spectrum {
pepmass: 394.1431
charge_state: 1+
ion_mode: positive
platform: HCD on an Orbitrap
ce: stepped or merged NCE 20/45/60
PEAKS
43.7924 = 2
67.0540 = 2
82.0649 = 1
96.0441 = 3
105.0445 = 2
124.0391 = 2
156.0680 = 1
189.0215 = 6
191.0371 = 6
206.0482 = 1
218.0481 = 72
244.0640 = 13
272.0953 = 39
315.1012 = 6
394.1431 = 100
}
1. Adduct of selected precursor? [M+H]+
2. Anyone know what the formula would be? C21H20ClN5O
3. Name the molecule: N-{1-[6-(2-chlorophenyl)pyridazin-3-yl]piperidin-4-yl}pyridine-2-carboxamide
4. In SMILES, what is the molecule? O=C(NC1CCN(c2ccc(-c3ccccc3Cl)nn2)CC1)c1ccccn1
